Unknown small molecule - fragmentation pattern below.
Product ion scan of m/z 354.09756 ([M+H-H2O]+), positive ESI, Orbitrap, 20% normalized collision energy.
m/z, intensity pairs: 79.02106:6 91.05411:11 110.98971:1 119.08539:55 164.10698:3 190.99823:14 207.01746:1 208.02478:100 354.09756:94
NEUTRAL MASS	371.1014
PRECURSOR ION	C20H20NOS2+
FORMULA	C20H21NO2S2
RDBE	11
GROUPS	amide, alcohol, benzene ring, thiophene
SMILES	N(Cc1ccc(C(O)c2ccsc2)s1)C(=O)C(CC)c1ccccc1
